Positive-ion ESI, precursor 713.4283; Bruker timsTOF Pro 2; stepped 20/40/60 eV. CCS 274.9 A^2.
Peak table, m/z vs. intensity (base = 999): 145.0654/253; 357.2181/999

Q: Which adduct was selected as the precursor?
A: [2M+H]+
Q: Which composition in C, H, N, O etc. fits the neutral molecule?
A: C21H28N2O3
Q: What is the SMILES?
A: NC(=O)C1CCOC1CC1CCN(C(=O)c2cccc3c2CCC3)CC1
